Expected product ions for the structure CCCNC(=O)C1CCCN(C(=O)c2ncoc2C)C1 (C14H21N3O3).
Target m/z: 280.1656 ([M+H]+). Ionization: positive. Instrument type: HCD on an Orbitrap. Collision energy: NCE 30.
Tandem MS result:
# M/Z,I [%],ion
84.0808,3,C5H10N+
110.0238,14,C5H4NO2+
112.0758,3,C6H10NO+
113.0598,2,
128.0343,100,
138.0552,3,C7H8NO2+
153.1388,67,C9H17N2+
154.1228,2,C9H16NO+
193.0976,8,C10H13N2O2+
220.1086,4,C11H14N3O2+
221.0926,24,C11H13N2O3+
262.1556,3,C14H20N3O2+
280.1661,4,C14H22N3O3+
